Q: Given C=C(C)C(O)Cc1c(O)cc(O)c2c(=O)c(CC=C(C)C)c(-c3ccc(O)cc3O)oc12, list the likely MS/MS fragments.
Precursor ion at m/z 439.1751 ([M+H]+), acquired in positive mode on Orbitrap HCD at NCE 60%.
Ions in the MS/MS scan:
145.0284 27
147.0440 24
173.0235 27
191.0339 20
201.0547 19
203.0340 23
225.0549 24 C14H9O3+
241.0497 83 C14H9O4+
253.0497 46 C15H9O4+
253.0856 21 C16H13O3+
255.0650 21 C15H11O4+
267.0652 35 C16H11O4+
277.0862 21 C18H13O3+
279.0656 23 C17H11O4+
283.0604 29 C16H11O5+
295.0602 23 C17H11O5+
295.0969 62 C18H15O4+
311.0552 100 C17H11O6+
332.0680 27 C20H12O5+
335.0551 26 C19H11O6+
